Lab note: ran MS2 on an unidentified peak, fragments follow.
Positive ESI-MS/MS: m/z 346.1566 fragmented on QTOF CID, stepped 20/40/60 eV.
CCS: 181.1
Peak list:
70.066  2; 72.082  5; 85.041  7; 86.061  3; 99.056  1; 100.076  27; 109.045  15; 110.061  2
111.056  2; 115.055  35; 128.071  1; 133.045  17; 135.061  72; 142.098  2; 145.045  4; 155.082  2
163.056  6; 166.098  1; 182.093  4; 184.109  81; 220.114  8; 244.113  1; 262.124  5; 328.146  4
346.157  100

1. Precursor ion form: [M+H]+
2. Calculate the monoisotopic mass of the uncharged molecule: 345.1489
3. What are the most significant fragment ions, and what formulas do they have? 220.114 C13H15FNO+; 163.056 C10H8FO+; 135.061 C9H8F+; 133.045 C9H6F+; 115.055 C9H7+; 109.045 C7H6F+; 100.076 C5H10NO+; 85.041 C3H5N2O+
4. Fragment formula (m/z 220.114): C13H15FNO+
5. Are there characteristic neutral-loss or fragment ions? 109.045 = fluorobenzyl, 100.076 = methylene-morpholinium
6. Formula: C18H20FN3O3
7. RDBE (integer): 10
8. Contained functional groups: amide, benzene ring, morpholine, aryl fluoride
9. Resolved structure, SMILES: Cc1nnc(C2CN(C(=O)CC=Cc3ccc(F)cc3)CC(C)O2)o1
